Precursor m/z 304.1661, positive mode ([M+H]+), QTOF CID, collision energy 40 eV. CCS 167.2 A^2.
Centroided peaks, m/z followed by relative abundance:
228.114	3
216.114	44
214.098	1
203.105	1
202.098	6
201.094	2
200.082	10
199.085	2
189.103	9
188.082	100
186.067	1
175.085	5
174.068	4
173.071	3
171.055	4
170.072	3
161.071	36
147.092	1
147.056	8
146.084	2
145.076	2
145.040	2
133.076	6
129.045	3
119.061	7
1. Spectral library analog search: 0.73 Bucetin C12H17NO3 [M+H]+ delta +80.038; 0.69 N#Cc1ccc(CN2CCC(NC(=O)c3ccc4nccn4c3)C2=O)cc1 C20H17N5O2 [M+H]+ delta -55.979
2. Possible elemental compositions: C11H24F3N3OS (-1.3 ppm), C16H21N3O3 (+1.8 ppm), C9H18FN9O2 (+6.8 ppm); 20 CHNOPSFCl formulas within 10 ppm
3. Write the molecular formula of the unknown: C16H21N3O3
4. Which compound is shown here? 1-ethyl-3-[2-(methoxymethyl)morpholin-4-yl]-1,2-dihydroquinoxalin-2-one
5. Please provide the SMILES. CCn1c(=O)c(N2CCOC(COC)C2)nc2ccccc21
